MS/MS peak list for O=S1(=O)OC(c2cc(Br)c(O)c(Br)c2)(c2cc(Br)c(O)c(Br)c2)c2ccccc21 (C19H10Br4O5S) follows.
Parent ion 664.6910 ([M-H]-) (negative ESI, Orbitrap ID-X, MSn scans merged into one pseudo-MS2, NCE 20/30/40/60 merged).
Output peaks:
strong (>30%): 585.771 [C19H9Br3O5S-] 78.919 [Br-]
medium (5-30%): 664.689 [C19H9Br4O5S-] 504.806 [C19H8Br3O2-] 248.854 [C6H3Br2O-] 79.957 [O3S-]
weak (<5%): 427.936 80.965 [HO3S-]
